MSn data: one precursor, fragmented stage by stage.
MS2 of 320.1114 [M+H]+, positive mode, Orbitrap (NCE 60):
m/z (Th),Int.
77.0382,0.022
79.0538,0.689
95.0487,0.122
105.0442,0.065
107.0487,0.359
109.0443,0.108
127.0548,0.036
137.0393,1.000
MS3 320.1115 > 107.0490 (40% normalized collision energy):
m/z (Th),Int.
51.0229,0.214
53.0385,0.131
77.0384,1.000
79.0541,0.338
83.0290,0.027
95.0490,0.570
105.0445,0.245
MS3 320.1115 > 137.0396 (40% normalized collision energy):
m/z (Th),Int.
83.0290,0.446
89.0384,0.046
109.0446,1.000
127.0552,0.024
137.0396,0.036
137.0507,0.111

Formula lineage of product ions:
C17H19FNO2S+ -(C10H12FNOS)-> C7H7O+
C17H19FNO2S+ -(C9H13NOS)-> C8H6FO+
Question: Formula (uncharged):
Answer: C17H18FNO2S
Question: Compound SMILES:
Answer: C1(c2ccco2)CCN(C(=O)c2ccc(C)c(F)c2)CCS1
